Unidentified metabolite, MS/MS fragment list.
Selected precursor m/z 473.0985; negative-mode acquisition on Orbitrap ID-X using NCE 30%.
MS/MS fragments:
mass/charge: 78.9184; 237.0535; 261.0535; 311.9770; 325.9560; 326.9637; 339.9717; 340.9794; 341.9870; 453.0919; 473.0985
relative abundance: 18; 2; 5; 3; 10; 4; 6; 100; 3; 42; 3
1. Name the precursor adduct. [M-H]-
2. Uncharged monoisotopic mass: 474.1067
3. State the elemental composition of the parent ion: C22H23BrFN4O2-
4. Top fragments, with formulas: 453.0919 C22H22BrN4O2-, 340.9794 C15H8BrN3O2-, 78.9184 Br-
5. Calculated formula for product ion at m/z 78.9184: Br-
6. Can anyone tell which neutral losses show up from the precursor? FH (hydrogen fluoride) to 453.0919
7. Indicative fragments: 78.9184 = bromide
8. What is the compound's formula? C22H24BrFN4O2
9. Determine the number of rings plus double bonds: 12
10. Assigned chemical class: Diazanaphthalenes / Benzodiazines
11. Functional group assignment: methoxy, tertiary amine, aniline nitrogen, benzene ring, piperidine, pyrimidine, aryl fluoride
12. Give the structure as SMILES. COc1cc2c(Nc3ccc(Br)cc3F)ncnc2cc1OCC1CCN(C)CC1
13. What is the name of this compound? Vandetanib
